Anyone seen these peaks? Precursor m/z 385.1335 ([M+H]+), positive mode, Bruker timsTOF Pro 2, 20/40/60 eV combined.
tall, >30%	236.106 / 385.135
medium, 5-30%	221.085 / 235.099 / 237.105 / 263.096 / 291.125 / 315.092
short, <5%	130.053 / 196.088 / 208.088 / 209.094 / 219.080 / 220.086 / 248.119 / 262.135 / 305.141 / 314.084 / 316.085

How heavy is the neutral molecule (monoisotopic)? 384.1256
Anyone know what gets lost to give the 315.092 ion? C4H6O
Elemental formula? C19H20N4O3S
Enter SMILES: CC(C)C(=O)Nc1ccc(Nc2ncnc3ccc(S(C)(=O)=O)cc23)cc1
